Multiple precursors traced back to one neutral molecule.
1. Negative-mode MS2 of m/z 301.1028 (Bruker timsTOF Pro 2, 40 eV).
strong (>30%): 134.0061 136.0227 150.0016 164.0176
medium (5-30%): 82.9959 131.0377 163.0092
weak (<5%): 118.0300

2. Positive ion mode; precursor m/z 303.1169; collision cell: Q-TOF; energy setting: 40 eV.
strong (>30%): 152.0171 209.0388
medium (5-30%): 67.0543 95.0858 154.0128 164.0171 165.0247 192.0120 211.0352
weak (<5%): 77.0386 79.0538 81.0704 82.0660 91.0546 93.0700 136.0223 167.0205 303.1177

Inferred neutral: 302.1101 from 301.1028 as [M-H]-, 302.1096 from 303.1169 as [M+H]+
1. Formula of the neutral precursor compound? C16H18N2O2S
2. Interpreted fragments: from the [M+H]+ precursor, 209.0388 C9H9N2O2S+; 192.0120 C9H6NO2S+; 165.0247 C8H7NOS+; 164.0171 C8H6NOS+; 152.0171 C7H6NOS+
3. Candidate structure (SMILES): O=C(Cn1ccc(=O)c2sccc21)NC(C1CC1)C1CC1
